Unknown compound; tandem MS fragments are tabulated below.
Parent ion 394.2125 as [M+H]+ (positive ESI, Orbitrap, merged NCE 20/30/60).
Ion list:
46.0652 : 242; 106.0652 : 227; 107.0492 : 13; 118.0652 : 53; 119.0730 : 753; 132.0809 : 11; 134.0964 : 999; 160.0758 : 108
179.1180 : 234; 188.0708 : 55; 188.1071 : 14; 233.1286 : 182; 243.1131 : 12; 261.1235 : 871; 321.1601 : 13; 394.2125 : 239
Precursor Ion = C23H28N3O3+
Formula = C23H27N3O3
Rdbe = 12
Groups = amide, lactam, benzene ring
Smiles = CCc1ccccc1N1CC(C(=O)Nc2ccc(CC(=O)N(C)C)cc2)CC1=O
